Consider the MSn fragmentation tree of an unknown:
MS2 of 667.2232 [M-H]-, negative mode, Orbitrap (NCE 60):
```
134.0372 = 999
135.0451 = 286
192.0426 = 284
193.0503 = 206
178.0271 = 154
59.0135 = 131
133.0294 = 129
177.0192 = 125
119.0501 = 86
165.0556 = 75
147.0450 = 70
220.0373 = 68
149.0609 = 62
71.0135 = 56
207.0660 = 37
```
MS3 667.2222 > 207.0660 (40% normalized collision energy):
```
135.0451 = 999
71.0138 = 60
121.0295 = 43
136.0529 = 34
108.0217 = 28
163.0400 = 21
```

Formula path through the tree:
C31H39O16- -(C20H28O12)-> C11H11O4-
FORMULA	C31H40O16
CLASS	Terpene glycosides
SMILES	COc1ccc(C=CC(=O)OC2C(C)OC(OC3C=C(CO)C4C(OC5OC(CO)C(O)C(O)C5O)OC=CC34)C(O)C2O)cc1O
NAME	Scropheanoside I
